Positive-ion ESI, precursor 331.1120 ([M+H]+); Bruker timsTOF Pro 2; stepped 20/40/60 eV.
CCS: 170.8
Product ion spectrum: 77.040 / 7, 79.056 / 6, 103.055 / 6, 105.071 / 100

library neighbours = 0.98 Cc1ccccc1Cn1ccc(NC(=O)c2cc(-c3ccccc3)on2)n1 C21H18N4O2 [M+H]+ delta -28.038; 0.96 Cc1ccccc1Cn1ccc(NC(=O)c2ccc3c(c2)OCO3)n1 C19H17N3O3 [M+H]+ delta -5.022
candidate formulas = C14H19FN2O4S (-0.7 ppm), C15H12F2N6O (+2.0 ppm), C17H18N2O3S (+2.8 ppm), C8H23N6O2PS2 (-4.3 ppm), C16H17F3O4 (-9.6 ppm); 74 CHNOPSFCl formulas within 10 ppm
formula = C17H18N2O3S
fragments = 105.071 C8H9+; 103.055 C8H7+; 79.056 C6H7+; 77.040 C6H5+
rdbe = 10
groups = sulfonamide; benzene ring
smiles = Cc1ccccc1CN(C)S(=O)(=O)Cc1noc2ccccc12
